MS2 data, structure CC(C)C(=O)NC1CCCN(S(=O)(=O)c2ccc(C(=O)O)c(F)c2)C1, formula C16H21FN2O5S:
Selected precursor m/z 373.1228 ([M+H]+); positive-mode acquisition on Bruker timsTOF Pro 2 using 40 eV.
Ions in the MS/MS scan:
83.073 (7, C5H9N+), 84.081 (7, C5H10N+), 123.025 (5, C7H4FO+), 139.020 (38, C7H4FO2+), 167.025 (14), 202.982 (42, C7H4FO4S+), 232.007 (33, C8H7FNO4S+), 286.055 (100, C12H13FNO4S+)
